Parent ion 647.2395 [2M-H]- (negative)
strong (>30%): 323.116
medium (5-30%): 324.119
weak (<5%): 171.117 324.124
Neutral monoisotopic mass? 324.1241. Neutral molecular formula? C16H21ClN2O3. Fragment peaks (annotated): 323.116 C16H20ClN2O3-. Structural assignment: O=C(O)CCCN1CCN(C(=O)Cc2ccc(Cl)cc2)CC1. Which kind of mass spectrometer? Bruker timsTOF Pro 2. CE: 20 eV. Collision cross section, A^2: 246.3.
